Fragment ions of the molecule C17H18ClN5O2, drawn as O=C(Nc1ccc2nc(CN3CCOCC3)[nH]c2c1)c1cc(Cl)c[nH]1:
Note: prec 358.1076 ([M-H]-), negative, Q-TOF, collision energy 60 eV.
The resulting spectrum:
abundant (> 30 %): [99.9961, 144.0571, 145.0650]
less abundant (5–30 %): [118.0412, 131.0488, 171.0444, 201.1150, 229.0414]
Ion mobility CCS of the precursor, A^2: 198.5
